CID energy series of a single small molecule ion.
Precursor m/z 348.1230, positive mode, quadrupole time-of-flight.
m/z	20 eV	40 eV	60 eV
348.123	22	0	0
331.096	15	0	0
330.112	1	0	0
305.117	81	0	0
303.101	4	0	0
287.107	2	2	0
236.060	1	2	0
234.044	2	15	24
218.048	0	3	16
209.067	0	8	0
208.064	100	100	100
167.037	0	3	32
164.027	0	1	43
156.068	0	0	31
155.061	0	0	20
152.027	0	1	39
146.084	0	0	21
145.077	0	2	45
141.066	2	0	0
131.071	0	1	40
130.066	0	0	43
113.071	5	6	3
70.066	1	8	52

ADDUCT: [M+H]+
FRAGMENTS: 331.096 C16H16ClN4O2+; 305.117 C15H18ClN4O+; 234.044 C11H9ClN3O+; 218.048 C11H9ClN3+; 208.064 C10H11ClN3+; 156.068 C10H8N2+; 155.061 C10H7N2+; 70.066 C4H8N+
FORMULA: C16H18ClN5O2
SMILES: Cc1cc(NC(=O)C2CCCN2C(N)=O)nn1-c1ccccc1Cl
